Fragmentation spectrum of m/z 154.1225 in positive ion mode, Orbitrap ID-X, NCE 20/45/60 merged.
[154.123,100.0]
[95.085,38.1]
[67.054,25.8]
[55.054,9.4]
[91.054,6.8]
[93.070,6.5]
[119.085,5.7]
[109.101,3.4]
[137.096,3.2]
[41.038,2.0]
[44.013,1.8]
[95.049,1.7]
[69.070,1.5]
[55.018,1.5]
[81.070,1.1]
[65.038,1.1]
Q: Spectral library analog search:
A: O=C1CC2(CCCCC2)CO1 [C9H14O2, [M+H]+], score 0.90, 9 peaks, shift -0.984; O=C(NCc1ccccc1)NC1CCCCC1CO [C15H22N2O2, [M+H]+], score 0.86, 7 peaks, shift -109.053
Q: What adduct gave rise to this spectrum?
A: [M+H-H2O]+
Q: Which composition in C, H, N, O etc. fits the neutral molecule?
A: C9H17NO2
Q: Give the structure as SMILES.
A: NC1CCCCC1CCC(=O)O
